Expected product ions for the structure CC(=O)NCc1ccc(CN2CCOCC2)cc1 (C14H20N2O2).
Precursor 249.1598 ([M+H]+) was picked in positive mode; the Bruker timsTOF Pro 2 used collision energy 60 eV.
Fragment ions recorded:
>30%:
91.0546 77.0382 93.0704
5-30%:
120.0808 103.0554 118.0638 79.0551
